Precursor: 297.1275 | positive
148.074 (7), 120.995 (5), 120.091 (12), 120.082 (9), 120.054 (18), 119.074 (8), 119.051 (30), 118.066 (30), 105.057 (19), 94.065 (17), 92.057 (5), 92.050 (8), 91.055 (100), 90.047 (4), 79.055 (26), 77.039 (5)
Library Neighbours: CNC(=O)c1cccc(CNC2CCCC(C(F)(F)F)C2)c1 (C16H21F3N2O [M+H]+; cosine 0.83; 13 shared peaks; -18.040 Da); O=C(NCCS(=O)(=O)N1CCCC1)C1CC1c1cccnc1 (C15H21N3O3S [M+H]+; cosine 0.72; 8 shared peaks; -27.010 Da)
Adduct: [M+H]+
Formula: C14H20N2O3S
Precursor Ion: C14H21N2O3S+
Diagnostic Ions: 77.039 = phenyl
Smiles: c1(C(=O)NC)cccc(CN2CCCS(=O)(=O)CC2)c1
Instrument: Bruker timsTOF Pro 2
Collision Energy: 60 eV
Ccs: 174.6
